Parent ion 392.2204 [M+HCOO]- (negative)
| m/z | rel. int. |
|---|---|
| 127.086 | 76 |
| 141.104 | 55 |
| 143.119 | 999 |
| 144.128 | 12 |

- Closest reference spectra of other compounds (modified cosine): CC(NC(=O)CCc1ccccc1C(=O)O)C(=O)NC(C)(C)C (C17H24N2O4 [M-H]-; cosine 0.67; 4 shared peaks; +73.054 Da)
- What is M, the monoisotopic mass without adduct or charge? 347.2209
- What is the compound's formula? C19H29N3O3
- Identify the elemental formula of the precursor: C20H30N3O5-
- Which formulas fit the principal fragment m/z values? 143.119 C7H15N2O-; 141.104 C7H13N2O-; 127.086 C6H11N2O-
- Putative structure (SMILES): COc1cccc(C2CC(NC(=O)N(CCNC(C)=O)C(C)C)C2)c1
- MS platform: Bruker timsTOF Pro 2
- Energy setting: 40 eV
- Collision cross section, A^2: 205.3
